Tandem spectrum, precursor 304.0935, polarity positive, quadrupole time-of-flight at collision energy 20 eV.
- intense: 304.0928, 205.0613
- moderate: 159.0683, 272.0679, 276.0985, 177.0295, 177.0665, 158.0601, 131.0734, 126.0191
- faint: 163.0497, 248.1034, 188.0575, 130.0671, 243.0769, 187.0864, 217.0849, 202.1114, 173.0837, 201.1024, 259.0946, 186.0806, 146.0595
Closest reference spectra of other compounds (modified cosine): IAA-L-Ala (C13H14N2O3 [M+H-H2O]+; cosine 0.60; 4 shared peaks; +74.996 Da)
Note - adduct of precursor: [M+H]+
Formula: C14H13N3O5
Q: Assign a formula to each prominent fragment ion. 276.0985 C13H14N3O4+, 272.0679 C13H10N3O4+, 205.0613 C10H9N2O3+, 177.0295 C8H5N2O3+, 159.0683 C10H9NO+
2D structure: COc1cc(C(=O)N2CCCc3ccc([N+](=O)[O-])cc32)on1
